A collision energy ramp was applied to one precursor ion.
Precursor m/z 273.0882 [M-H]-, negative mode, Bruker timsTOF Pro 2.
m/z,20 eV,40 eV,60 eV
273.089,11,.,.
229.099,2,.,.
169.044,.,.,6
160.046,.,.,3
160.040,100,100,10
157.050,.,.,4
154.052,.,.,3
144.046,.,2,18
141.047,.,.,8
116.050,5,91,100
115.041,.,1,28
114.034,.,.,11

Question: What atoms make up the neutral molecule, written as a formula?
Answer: C14H14N2O4
Question: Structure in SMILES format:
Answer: O=C(O)C1COCCN1C(=O)c1ccc2[nH]ccc2c1
